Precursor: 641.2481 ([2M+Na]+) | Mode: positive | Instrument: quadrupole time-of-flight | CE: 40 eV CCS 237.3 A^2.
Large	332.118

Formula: C15H17F2N3O2
